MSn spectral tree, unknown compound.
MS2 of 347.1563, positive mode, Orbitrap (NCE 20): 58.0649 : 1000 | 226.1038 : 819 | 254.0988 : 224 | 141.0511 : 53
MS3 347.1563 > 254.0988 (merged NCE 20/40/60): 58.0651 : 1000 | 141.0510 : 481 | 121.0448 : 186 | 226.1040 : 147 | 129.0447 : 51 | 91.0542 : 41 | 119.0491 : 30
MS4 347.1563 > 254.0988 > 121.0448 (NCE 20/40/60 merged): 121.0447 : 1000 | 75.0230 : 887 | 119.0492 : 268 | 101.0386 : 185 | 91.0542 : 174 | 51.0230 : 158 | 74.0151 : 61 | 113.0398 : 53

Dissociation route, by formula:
C19H21F2N2O2+ -(C6H7N)-> C13H14F2NO2+ -(C5H8FNO2)-> C8H6F+
adduct	[M+H]+
formula	C19H20F2N2O2
smiles	CC(C(=O)NC(C)(C)C(=O)Nc1ccccc1)c1c(F)cccc1F
name	2-(2,6-difluorophenyl)-N-[1-methyl-1-(phenylcarbamoyl)ethyl]propanamide
